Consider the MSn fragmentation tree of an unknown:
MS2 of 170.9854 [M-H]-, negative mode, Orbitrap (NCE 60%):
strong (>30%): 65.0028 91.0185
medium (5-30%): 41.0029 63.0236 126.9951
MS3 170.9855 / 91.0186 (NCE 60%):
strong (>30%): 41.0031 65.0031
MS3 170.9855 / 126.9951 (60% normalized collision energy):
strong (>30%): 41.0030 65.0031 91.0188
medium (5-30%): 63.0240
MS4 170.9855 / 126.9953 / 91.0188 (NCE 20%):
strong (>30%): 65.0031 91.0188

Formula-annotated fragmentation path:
C7H4ClO3-, minus CHClO2 gives C6H3O-
C7H4ClO3-, minus CO2 gives C6H4ClO-, minus ClH gives C6H3O-
{"formula": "C7H5ClO3", "smiles": "O=C(O)c1ccc(Cl)cc1O", "name": "4-Chlorosalicylic acid"}
